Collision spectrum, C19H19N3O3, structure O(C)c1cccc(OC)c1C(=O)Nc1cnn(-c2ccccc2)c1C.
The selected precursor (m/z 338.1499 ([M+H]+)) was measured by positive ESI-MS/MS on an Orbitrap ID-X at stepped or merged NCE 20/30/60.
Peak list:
338.1497:50 = C19H20N3O3+
200.0819:3 = C11H10N3O+
175.0539:2
168.0418:19
165.0546:100 = C9H9O3+
150.0311:23 = C8H6O3+
139.0753:3 = C8H11O2+
122.0361:12 = C7H6O2+
111.0916:2
110.0837:4
107.0490:2 = C7H7O+
107.0127:4
95.0491:3 = C6H7O+
79.0541:3 = C6H7+
